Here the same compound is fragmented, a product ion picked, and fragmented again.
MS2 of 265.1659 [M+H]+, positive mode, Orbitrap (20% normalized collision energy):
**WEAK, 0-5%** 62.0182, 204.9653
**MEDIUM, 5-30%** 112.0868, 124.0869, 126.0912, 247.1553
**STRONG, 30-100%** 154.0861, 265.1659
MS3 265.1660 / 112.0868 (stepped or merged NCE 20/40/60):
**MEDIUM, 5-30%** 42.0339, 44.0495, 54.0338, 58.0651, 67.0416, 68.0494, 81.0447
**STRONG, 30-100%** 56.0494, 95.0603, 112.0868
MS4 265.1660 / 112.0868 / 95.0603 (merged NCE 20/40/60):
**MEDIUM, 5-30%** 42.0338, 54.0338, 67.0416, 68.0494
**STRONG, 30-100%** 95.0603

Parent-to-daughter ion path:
C13H21N4O2+, minus C8H11NO2 gives C5H10N3+, minus H3N gives C5H7N2+
Question: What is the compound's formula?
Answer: C13H20N4O2
Question: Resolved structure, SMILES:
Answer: Cc1c(NC(=O)C23CNCC2CCOC3)cnn1C
Question: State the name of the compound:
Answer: rac-(3aR,7aR)-N-(1,5-dimethyl-1H-pyrazol-4-yl)-octahydropyrano[3,4-c]pyrrole-3a-carboxamide
